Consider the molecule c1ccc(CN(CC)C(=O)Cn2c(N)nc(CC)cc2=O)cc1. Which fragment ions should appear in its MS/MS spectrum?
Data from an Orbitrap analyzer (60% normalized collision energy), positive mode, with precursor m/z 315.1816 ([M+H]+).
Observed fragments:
dominant (30-100%): 91.0539	152.0815 | intermediate (5-30%): 110.0597	123.0549	180.0765 | minor (0-5%): 55.0176	124.0865
